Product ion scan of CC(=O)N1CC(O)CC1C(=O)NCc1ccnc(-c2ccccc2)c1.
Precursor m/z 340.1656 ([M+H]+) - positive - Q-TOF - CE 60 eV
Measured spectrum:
mz = [68.0505, 86.0608, 154.0659, 155.0735, 156.0813, 166.0659, 167.0726, 168.0810, 169.0893, 183.0924, 185.1064, 195.0917];
y = [18, 65, 7, 21, 51, 9, 9, 11, 21, 100, 7, 3];
label = ["C4H6N+", "C4H8NO+", "C11H8N+", "C11H9N+", "C11H10N+", "C12H8N+", "C12H9N+", "C12H10N+", "C12H11N+", "C12H11N2+", "C12H13N2+", "C13H11N2+"]
